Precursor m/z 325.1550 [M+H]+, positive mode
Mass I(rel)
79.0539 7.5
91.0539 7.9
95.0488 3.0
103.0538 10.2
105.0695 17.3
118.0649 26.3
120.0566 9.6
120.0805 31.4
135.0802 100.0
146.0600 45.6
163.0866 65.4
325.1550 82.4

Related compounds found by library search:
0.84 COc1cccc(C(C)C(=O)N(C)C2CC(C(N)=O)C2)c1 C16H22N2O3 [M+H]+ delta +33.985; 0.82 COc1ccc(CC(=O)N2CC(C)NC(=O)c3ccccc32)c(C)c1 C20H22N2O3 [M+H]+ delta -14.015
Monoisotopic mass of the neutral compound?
324.1474
Which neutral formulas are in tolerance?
C10H22FN6O3P (+0.7 ppm), C19H20N2O3 (+1.0 ppm), C16H27ClF2S (-4.0 ppm), C13H21N6O2P (+4.2 ppm); 21 CHNOPSFCl formulas within 5 ppm
Which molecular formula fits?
C19H20N2O3
Assign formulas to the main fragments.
163.0866 C9H11N2O+; 146.0600 C9H8NO+; 135.0802 C9H11O+
Contained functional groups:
amide, lactam, methoxy, benzene ring
Suggested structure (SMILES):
COc1cc(CC(=O)Nc2cccc3c2CCNC3=O)ccc1C
MS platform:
Orbitrap ID-X
CE:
merged NCE 20/30/60
